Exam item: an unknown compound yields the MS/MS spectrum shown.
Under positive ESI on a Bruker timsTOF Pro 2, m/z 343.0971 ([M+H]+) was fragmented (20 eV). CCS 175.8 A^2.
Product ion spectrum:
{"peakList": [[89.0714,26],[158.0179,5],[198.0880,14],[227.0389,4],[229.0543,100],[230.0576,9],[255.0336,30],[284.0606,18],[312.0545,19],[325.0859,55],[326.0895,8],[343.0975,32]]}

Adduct [M+H]+ -> M = 343.0971 - 1.0073 = 342.0898 Da
Formula: C14H16ClFN4O3, +1.0 ppm, RDBE 8 (one of 98 candidates at 10 ppm).
Going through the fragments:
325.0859 C14H15ClFN4O2+, loss of water (H2O)
312.0545 C13H12ClFN3O3+, loss of methylamine (CH5N)
284.0606 C12H12ClFN3O2+, loss of C2H5NO
255.0336 C11H9ClFN2O2+, loss of C3H8N2O
229.0543 C10H11ClFN2O+, loss of C4H6N2O2
227.0389 C10H9ClFN2O+, loss of C4H8N2O2
198.0880 C8H12N3O3+, loss of C6H5ClFN
158.0179 C7H6ClFN+, loss of C7H11N3O3
89.0714 C3H9N2O+, loss of C11H8ClFN2O2
Substructure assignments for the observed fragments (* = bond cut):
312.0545 *C(=O)CNC(=O)NC1CCN(c2ccc(F)c(Cl)c2)C1=O
284.0606 *CNC(=O)NC1CCN(c2ccc(F)c(Cl)c2)C1=O
255.0336 *C(=O)NC1CCN(c2ccc(F)c(Cl)c2)C1=O
229.0543 *NC1CCN(c2ccc(F)c(Cl)c2)C1=O
These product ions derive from c1cc(F)c(Cl)cc1N1CCC(NC(=O)NCC(=O)NC)C1=O, molecular formula C14H16ClFN4O3.
